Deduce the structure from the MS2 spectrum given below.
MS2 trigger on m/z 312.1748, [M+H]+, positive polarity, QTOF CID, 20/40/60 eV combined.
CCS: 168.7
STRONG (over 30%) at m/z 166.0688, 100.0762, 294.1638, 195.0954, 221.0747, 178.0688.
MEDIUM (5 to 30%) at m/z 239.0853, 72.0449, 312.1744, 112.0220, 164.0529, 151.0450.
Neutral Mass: 311.1667
Precursor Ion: C15H26N3O2S+
Fragments: 294.1638 C15H24N3OS+, 239.0853 C11H15N2O2S+, 221.0747 C11H13N2OS+, 195.0954 C10H15N2S+, 178.0688 C10H12NS+, 166.0688 C9H12NS+, 100.0762 C5H10NO+, 72.0449 C3H6NO+
Neutral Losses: H2O (water) to 294.1638; C4H11N (diethylamine) to 239.0853
Formula: C15H25N3O2S
Rdbe: 5
Groups: alcohol, urea, piperidine, thiazole
Smiles: CCN(CC)C(=O)N1CCC(O)(Cc2nc(C)cs2)CC1
Name: N,N-diethyl-4-hydroxy-4-[(4-methyl-1,3-thiazol-2-yl)methyl]piperidine-1-carboxamide
